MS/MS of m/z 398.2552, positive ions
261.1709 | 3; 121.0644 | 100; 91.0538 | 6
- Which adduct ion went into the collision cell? [M+H]+
- Which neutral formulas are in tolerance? C14H33ClFN9O (-0.4 ppm), C22H31N5O2 (+0.4 ppm), C17H31F4N5O (+3.7 ppm), C21H36ClN3O2 (-4.2 ppm), C19H37F2NO3S (+4.3 ppm); 18 CHNOPSFCl formulas within 5 ppm
- Elemental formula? C22H31N5O2
- Hallmark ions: 121.0644 = methoxybenzyl, 91.0538 = benzyl/tropylium
- Compound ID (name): 3-{1-[6-(ETHYLAMINO)PYRIMIDIN-4-YL]PIPERIDIN-4-YL}-N-[(4-METHOXYPHENYL)METHYL]PROPANAMIDE
- SMILES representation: C(CC1CCN(c2cc(NCC)ncn2)CC1)C(=O)NCc1ccc(OC)cc1
- MS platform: Orbitrap ID-X
- Collision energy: NCE 60
